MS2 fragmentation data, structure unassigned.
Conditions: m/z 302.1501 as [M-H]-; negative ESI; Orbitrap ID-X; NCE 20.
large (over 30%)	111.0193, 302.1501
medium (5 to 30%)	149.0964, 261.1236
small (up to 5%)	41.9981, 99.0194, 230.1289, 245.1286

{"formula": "C16H21N3O3", "groups": "amide, benzene ring", "smiles": "Cc1nonc1NC(=O)C(C)Oc1ccc(C(C)(C)C)cc1"}
